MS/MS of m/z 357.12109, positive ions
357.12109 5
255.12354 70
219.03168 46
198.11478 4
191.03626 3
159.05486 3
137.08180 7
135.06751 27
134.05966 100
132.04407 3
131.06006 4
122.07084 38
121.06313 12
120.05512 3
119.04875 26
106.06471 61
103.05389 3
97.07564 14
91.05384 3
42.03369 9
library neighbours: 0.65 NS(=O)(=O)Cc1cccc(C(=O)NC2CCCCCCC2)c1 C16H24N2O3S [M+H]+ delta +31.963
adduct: [M+H]+
formula: C17H17ClN6O
smiles: Cc1nn(C)cc1C=NNC(=O)c1ccc(Cn2cc(Cl)cn2)cc1
instrument: Orbitrap ID-X
collision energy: NCE 30
